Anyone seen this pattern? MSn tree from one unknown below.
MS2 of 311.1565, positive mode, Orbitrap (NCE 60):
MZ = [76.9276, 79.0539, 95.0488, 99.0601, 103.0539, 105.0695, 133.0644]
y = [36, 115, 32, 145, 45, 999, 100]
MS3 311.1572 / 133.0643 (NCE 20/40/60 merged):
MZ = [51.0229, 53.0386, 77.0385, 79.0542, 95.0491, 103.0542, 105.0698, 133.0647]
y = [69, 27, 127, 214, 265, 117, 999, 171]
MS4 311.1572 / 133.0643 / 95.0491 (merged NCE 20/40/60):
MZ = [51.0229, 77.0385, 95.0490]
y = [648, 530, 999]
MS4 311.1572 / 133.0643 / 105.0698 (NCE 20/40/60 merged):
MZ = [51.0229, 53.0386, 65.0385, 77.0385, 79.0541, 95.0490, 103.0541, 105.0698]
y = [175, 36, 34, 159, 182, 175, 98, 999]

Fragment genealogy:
C16H21F2N2O2+, minus C7H12F2N2O gives C9H9O+, minus C3H2 gives C6H7O+
C16H21F2N2O2+, minus C7H12F2N2O gives C9H9O+, minus CO gives C8H9+
Adduct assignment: [M+H]+
Predicted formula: C16H20F2N2O2
Compound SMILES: O=C(NCc1ccc2c(c1)COC2)NC1CCC(F)(F)CC1
